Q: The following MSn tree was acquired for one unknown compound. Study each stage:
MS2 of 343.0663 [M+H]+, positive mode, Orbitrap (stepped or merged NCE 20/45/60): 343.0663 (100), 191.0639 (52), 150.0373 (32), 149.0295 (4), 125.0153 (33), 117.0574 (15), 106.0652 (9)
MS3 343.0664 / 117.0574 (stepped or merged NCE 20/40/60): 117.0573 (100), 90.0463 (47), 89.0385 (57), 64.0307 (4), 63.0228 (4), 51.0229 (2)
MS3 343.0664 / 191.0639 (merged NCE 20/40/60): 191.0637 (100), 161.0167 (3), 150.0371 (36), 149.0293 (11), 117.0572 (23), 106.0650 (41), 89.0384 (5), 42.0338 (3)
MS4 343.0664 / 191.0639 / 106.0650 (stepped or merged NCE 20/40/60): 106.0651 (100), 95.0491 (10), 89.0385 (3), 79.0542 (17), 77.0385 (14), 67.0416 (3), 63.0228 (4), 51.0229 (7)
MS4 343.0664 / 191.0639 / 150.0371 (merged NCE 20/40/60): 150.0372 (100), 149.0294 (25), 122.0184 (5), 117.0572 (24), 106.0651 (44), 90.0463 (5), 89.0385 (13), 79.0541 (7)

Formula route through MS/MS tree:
C18H16ClN2OS+, minus C10H9ClNOS gives C8H7N+
C18H16ClN2OS+, minus C8H5ClO gives C10H11N2S+, minus C3H3NS gives C7H8N+
C18H16ClN2OS+, minus C8H5ClO gives C10H11N2S+, minus C2H3N gives C8H8NS+
What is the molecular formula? C18H15ClN2OS. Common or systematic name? 2-(4-chlorophenyl)-N-[3-(2-methyl-1,3-thiazol-4-yl)phenyl]acetamide. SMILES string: Cc1nc(-c2cccc(NC(=O)Cc3ccc(Cl)cc3)c2)cs1.
